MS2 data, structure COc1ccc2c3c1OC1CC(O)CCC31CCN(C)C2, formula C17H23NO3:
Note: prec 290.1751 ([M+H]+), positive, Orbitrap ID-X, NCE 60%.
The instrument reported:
44.0495	53	C2H6N+
135.0804	9	C9H11O+
145.0647	14	C10H9O+
155.0854	16	C12H11+
158.0724	10	C11H10O+
159.0804	14	C11H11O+
172.0882	39	C12H12O+
173.0961	14	C12H13O+
183.0807	9	C13H11O+
187.1117	25	C13H15O+
189.0910	100	C12H13O2+
215.1068	52	C14H15O2+
